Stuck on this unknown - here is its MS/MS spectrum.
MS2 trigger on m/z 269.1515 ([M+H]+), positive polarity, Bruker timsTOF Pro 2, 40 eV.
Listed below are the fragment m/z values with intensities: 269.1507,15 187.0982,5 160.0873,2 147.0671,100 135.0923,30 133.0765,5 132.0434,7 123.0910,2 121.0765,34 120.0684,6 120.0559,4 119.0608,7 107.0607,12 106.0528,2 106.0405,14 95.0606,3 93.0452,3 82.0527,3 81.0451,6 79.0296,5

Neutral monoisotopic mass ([M+H]+): 269.1515 - 1.0073 = 268.1442 Da
17 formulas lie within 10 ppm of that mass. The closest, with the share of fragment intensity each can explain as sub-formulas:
C11H17FN6O -2.1 ppm, 97%
C14H16N6 +2.2 ppm, 99%
C13H21ClN4 -4.7 ppm, 54%
Best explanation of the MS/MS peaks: C14H16N6 (+2.2 ppm, RDBE 10).
Can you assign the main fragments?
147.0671 C7H7N4+, loss of C7H10N2
135.0923 C8H11N2+, loss of C6H6N4
121.0765 C7H9N2+, loss of C7H8N4
107.0607 C6H7N2+, loss of C8H10N4
106.0405 C5H4N3+, loss of C9H13N3
This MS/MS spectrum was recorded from CN(CC1CCc2nccn2C1)c1nccnc1C#N, which has the formula C14H16N6.
